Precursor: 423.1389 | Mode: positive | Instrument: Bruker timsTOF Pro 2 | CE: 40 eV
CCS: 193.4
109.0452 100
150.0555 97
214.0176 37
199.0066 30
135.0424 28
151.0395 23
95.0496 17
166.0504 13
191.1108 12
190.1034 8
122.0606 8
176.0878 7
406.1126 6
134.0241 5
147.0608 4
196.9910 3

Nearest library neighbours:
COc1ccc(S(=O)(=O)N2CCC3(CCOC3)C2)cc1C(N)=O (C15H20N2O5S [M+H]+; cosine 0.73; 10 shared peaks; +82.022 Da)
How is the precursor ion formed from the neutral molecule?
[M+H]+
Formulas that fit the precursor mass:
C20H23FN2O5S (+1.1 ppm), C15H21ClF6N4O (+1.9 ppm), C22H20FN4O2P (+2.0 ppm), C17H21F3N2O7 (+3.6 ppm), C9H20F6N6O6 (-7.6 ppm); 220 CHNOPSFCl formulas within 10 ppm
Composition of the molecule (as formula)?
C20H23FN2O5S
Which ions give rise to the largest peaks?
150.0555 C8H8NO2+, 135.0424 C8H7O2+, 109.0452 C7H6F+
What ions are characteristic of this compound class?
135.0424 = methylenedioxybenzyl or methoxybenzoyl; 109.0452 = fluorobenzyl
Which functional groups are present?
amide, alcohol, methoxy, sulfonamide, benzene ring, pyrrolidine, aryl fluoride
Name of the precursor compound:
5-({3-[(4-fluorophenyl)methyl]-3-(hydroxymethyl)pyrrolidin-1-yl}sulfonyl)-2-methoxybenzamide
Predicted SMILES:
COc1ccc(S(=O)(=O)N2CCC(CO)(Cc3ccc(F)cc3)C2)cc1C(N)=O
